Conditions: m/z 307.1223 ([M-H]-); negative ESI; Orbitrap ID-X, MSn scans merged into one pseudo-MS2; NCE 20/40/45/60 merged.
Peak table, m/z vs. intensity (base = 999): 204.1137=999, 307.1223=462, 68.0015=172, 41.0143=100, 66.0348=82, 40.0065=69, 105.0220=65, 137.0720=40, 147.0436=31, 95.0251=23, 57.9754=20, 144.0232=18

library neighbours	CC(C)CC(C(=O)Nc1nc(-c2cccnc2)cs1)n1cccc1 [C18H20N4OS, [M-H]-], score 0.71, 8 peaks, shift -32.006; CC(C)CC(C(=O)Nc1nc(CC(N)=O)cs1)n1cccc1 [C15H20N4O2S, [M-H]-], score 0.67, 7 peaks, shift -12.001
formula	C14H20N4O2S
rdbe	7
smiles	n1nc(COC)sc1NC(=O)C(CC(C)C)n1cccc1
